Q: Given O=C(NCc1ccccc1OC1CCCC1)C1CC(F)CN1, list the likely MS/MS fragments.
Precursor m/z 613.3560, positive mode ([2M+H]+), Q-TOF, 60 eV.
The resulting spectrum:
high [> 30 %] at m/z 107.050 [C7H7O+], 133.078 [C5H10FN2O+].
mid [5–30 %] at m/z 88.057 [C4H7FN+], 175.113, 239.122.
low [≤ 5 %] at m/z 134.063, 239.117 [C15H15N2O+].
